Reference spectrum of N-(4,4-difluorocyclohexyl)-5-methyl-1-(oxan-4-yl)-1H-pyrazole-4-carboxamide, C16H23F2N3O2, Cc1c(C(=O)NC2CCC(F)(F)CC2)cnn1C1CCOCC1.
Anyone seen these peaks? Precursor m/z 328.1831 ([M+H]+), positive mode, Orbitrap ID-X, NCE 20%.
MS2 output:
strong (>30%): 328.1830 [C16H24F2N3O2+]
medium (5-30%): 193.0972 [C10H13N2O2+], 224.1196 [C11H15FN3O+], 244.1257 [C11H16F2N3O+], 256.1256 [C12H16F2N3O+], 308.1772 [C16H23FN3O2+]
weak (<5%): 67.0541 [C5H7+], 85.0647 [C5H9O+]
